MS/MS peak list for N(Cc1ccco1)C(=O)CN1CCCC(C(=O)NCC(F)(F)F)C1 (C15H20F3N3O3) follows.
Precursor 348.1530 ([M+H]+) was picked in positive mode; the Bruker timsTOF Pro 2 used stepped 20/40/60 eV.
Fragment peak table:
Tall	223.1058, 348.1535
Medium	81.0338, 124.0762, 152.0704, 180.0638, 266.1121
Short	84.0808, 106.0101, 112.0371, 112.0759, 160.0577
CCS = 183.0
